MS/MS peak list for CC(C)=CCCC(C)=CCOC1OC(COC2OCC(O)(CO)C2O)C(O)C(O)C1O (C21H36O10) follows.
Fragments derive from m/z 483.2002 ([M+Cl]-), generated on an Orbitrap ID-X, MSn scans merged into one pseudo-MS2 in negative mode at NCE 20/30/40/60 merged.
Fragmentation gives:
large: 415.2102,137.0240,93.0342
medium: 483.1977,59.0135,136.0165,447.2216,92.0263
